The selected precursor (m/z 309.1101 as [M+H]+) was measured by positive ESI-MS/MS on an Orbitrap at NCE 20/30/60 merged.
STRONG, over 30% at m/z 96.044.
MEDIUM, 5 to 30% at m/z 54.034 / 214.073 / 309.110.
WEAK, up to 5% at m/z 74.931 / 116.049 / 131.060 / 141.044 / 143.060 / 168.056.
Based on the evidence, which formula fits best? C15H12N6O2. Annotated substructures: benzene ring, pyrimidine. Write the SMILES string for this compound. Cc1cnc(Cn2cnc3c(nnn3-c3ccccc3)c2=O)o1.
